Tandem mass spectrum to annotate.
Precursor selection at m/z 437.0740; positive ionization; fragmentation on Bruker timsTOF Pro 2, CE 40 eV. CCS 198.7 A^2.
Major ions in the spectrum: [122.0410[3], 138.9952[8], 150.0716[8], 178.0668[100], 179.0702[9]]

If [M+H]+ is correct, the neutral compound is 437.0740 - 1.0073 = 436.0667 Da.
10 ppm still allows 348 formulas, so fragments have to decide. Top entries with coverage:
C13H9F5N8O4 +0.1 ppm, 100%
C22H22Cl2O3S +0.1 ppm, 100%
C20H18ClFN2O4S +1.7 ppm, 100%
Fragment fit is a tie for C20H18ClFN2O4S and C13H9F5N8O4. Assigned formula C20H18ClFN2O4S (+1.7 ppm, RDBE 12).
Subformula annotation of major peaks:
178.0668 C10H9FNO+, loss of C10H10ClNO3S
150.0716 C9H9FN+, loss of C11H10ClNO4S
122.0410 C7H5FN+, loss of C13H14ClNO4S
The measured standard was 1-(4-chlorobenzenesulfonyl)-N-[1-(2-fluorophenyl)-5-oxopyrrolidin-3-yl]cyclopropane-1-carboxamide (C20H18ClFN2O4S), SMILES c1(Cl)ccc(S(=O)(=O)C2(C(=O)NC3CC(=O)N(c4ccccc4F)C3)CC2)cc1.
